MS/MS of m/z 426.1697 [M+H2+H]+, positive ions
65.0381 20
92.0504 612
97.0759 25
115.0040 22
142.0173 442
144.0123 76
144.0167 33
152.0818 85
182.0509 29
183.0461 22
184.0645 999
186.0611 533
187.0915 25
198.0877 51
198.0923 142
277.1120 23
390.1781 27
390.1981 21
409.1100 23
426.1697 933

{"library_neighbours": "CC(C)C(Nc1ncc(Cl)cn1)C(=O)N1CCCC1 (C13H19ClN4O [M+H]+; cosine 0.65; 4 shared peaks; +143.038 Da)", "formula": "C22H22ClN5O2", "groups": "amide; benzene ring; pyridine; pyrrolidine; pyrimidine; aryl chloride", "smiles": "O=C(NCc1ccc(OCc2cccnc2)cc1)c1nc(N2CCCC2)ncc1Cl", "instrument": "Bruker timsTOF Pro 2", "collision_energy": "stepped 20/40/60 eV", "ccs": "189.6"}
